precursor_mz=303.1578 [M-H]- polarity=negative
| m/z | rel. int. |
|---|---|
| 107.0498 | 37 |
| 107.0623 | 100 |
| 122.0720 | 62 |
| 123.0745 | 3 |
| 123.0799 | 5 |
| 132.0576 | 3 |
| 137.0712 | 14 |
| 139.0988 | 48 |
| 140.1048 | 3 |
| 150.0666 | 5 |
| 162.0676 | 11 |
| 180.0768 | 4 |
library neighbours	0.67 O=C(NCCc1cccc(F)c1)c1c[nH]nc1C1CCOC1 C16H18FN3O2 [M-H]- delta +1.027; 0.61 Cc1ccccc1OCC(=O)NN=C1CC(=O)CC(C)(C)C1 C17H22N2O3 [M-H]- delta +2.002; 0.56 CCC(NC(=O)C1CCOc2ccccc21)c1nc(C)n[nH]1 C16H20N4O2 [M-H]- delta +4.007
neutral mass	304.1648
formula	C14H20N6O2
fragments	180.0768 C8H10N3O2-; 162.0676 C8H8N3O-; 150.0666 C7H8N3O-; 139.0988 C6H11N4-; 137.0712 C7H9N2O-; 132.0576 C7H6N3-; 122.0720 C6H8N3-; 107.0623 C6H7N2-
smiles	CCc1nc(C(C)NC(=O)c2c[nH]nc2C2CCOC2)n[nH]1
instrument	Bruker timsTOF Pro 2
collision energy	60 eV
ccs	180.7
